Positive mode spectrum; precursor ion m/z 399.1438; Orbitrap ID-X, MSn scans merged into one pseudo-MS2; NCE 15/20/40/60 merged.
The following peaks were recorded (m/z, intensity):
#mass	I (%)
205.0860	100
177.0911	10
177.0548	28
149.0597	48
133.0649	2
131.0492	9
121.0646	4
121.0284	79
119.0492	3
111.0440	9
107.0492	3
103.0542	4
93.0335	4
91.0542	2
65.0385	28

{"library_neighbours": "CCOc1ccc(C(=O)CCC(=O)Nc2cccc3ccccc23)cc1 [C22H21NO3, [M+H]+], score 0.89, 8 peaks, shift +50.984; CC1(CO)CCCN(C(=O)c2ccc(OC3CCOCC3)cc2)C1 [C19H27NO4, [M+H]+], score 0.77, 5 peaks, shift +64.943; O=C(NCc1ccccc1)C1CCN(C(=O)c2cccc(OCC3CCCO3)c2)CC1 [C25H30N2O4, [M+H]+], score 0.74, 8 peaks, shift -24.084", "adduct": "[M+H]+", "formula": "C22H22O7", "fragments": "205.0860 C12H13O3+; 177.0548 C10H9O3+; 149.0597 C9H9O2+; 121.0284 C7H5O2+; 65.0385 C5H5+", "smiles": "CCOc1ccc(C(=O)CCC(=O)OCC(=O)c2ccc3c(c2)OCCO3)cc1"}
